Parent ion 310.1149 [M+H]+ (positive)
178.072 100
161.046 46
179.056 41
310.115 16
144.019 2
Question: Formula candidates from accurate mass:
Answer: C12H21ClFN3OS (-0.5 ppm), C12H15N5O5 (+1.0 ppm), C13H11N9O (-3.3 ppm), C8H19F3N3O4P (+3.5 ppm); 19 CHNOPSFCl formulas within 5 ppm
Question: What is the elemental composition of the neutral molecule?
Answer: C12H15N5O5
Question: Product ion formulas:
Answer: 178.072 C7H8N5O+; 161.046 C7H5N4O+
Question: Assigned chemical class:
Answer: Nucleosides, nucleotides, and analogues > Pyrrolopyrimidine nucleosides and nucleotides
Question: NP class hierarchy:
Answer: Carbohydrates; Nucleosides
Question: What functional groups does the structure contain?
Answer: amide; alcohol; pyrimidine
Question: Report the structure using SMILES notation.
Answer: c12c(C(N)=O)cn(C3OC(CO)C(O)C3O)c1ncnc2N
Question: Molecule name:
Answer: sangivamycin
Question: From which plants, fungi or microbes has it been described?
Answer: Streptomyces sparsogenes
Question: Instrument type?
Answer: Orbitrap ID-X
Question: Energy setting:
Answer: stepped or merged NCE 20/30/60
